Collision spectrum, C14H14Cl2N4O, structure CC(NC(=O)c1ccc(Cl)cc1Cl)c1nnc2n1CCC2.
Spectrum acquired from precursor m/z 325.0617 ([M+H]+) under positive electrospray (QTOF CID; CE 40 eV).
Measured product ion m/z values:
strong (>30%): 136.0877 [C7H10N3+] 172.9565 [C7H3Cl2O+]
medium (5-30%): 108.0567 110.0722 [C5H8N3+] 144.9616 [C6H3Cl2+]
weak (<5%): 325.0626 [C14H15Cl2N4O+]
CCS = 174.8
